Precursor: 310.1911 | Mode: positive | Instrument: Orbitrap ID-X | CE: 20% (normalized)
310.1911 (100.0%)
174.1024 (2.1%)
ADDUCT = [M+H]+
FORMULA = C19H23N3O
PRECURSOR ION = C19H24N3O+
CLASS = Diazanaphthalenes / Benzodiazines
SMILES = Cc1nc2ccc(NC(=O)CC3CC4CCC3C4)cc2nc1C
NAME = 2-bicyclo[2.2.1]hept-2-yl-N-(2,3-dimethylquinoxalin-6-yl)acetamide
